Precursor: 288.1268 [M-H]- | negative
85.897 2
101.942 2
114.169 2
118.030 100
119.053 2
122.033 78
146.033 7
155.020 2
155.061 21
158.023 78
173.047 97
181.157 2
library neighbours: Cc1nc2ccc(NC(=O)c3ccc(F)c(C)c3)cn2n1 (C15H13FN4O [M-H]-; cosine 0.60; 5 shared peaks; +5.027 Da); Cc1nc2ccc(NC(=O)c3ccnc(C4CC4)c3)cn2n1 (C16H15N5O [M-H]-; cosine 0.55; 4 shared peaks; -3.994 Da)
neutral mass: 289.1339
formula: C14H16FN5O
fragments: 173.047 C8H5N4O-, 158.023 C7H2N4O-, 118.030 C7H4NO-
groups: urea, pyridine
smiles: Cc1nc2ccc(NC(=O)N3CC(F)(C4CC4)C3)cn2n1
instrument: Bruker timsTOF Pro 2
collision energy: 60 eV
ccs: 181.4
